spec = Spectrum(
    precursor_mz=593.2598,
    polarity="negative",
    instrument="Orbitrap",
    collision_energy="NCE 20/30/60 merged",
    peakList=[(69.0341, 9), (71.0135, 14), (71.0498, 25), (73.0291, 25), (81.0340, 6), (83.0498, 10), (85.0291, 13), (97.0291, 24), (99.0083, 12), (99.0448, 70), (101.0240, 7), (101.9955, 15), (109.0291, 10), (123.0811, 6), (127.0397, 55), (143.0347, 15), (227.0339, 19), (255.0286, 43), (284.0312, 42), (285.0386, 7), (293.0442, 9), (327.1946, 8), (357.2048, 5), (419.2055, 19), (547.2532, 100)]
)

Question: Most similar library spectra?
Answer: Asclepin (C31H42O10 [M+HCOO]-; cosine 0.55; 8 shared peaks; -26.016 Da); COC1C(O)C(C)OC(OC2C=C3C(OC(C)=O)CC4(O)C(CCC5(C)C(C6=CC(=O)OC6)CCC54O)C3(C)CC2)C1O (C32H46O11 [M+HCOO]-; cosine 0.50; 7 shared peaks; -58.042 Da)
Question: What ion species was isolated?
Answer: [M+HCOO]-
Question: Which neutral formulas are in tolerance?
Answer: C29H40O10 (-1.0 ppm), C18H33F5N10O4 (+1.7 ppm), C27H45FO6S2 (-4.7 ppm); 174 CHNOPSFCl formulas within 5 ppm
Question: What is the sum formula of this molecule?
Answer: C29H40O10
Question: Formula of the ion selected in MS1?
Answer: C30H41O12-
Question: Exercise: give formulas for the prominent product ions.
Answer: 547.2532 C29H39O10-, 127.0397 C6H7O3-, 99.0448 C5H7O2-, 73.0291 C3H5O2-, 71.0498 C4H7O-
Question: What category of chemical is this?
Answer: Lipids and lipid-like molecules > Steroids and steroid derivatives > Steroid lactones
Question: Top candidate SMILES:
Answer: CC1CC(O)C2(O)OC3CC4(C=O)C(CCC5C4CCC4(C)C(O)(C6=CC(=O)OC6)CCC54O)CC3OC2O1
